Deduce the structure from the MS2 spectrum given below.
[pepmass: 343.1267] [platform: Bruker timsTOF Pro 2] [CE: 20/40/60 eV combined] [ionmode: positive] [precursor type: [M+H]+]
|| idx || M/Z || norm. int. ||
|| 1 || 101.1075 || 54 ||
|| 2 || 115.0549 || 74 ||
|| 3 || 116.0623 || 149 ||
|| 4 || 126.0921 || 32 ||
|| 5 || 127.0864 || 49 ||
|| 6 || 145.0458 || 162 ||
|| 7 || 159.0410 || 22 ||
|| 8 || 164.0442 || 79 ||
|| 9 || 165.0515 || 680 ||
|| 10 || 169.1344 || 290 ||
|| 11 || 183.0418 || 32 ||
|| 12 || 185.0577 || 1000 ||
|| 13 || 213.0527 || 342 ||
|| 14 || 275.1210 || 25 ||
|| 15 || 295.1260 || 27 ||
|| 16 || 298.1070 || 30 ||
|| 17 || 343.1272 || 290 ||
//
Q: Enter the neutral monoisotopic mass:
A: 342.1191
Q: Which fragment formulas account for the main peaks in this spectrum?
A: 298.1070 C15H15F3NO2+, 213.0527 C11H8F3O+, 185.0577 C10H8F3+, 183.0418 C10H6F3+, 165.0515 C10H7F2+, 127.0864 C6H11N2O+, 126.0921 C7H12NO+, 116.0623 C9H8+
Q: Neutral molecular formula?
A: C16H17F3N2O3
Q: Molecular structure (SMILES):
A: NC(=O)C1CN(C(=O)C2(c3cccc(C(F)(F)F)c3)CC2)CCO1
Q: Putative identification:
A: 4-{1-[3-(trifluoromethyl)phenyl]cyclopropanecarbonyl}morpholine-2-carboxamide
